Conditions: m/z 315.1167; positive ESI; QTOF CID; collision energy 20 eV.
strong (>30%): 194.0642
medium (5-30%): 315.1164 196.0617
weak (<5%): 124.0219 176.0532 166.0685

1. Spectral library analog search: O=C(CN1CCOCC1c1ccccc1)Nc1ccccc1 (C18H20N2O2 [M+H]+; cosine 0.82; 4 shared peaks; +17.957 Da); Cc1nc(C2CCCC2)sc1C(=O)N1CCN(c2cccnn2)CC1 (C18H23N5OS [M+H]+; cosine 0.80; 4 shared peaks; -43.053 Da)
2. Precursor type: [M+H]+
3. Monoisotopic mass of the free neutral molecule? 314.1089
4. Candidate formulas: C17H18N2O2S (+1.7 ppm), C14H19FN2O3S (-2.0 ppm), C15H23O3PS (-3.6 ppm), C10H19FN2O8 (-9.9 ppm); 53 CHNOPSFCl formulas within 10 ppm
5. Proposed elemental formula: C17H18N2O2S
6. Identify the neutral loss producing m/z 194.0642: C7H7NO
7. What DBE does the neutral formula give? 10
8. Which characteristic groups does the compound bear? amide, aniline nitrogen, benzene ring
9. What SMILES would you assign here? O=C(CN1CCCS(=O)c2ccccc21)Nc1ccccc1
10. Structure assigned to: 2-(1-oxo-2,3,4,5-tetrahydro-1lambda4,5-benzothiazepin-5-yl)-N-phenylacetamide
